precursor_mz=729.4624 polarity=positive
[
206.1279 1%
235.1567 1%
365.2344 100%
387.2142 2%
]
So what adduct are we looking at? [2M+H]+. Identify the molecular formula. C22H28N4O. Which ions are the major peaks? 365.2344 C22H29N4O+. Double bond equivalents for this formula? 11. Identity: N-{1H,1aH,2H,3H,7bH-cyclopropa[a]naphthalen-1-yl}-4-(1-ethyl-1H-pyrazol-4-yl)piperidine-1-carboxamide. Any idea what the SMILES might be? CCn1cc(C2CCN(C(=O)NC3C4CCc5ccccc5C43)CC2)cn1. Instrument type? Bruker timsTOF Pro 2. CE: 20 eV. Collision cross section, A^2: 281.6.
